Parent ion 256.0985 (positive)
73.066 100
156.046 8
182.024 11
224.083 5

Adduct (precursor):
[M+H]+
Formula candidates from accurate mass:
C12H14FNO4 (+2.1 ppm), C9H15F2NO5 (-2.4 ppm), C8H13N7OS (+3.9 ppm), C12H17NO3S (-6.6 ppm), C10H14ClN5O (+9.9 ppm); 18 CHNOPSFCl formulas within 10 ppm
So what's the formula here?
C12H14FNO4
Tentative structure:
CCC(OC)C(=O)Nc1ccc(C(=O)O)cc1F
Name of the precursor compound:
3-fluoro-4-(2-methoxybutanamido)benzoic acid
Instrument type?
Bruker timsTOF Pro 2
Collision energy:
20 eV
Collision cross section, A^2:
156.5
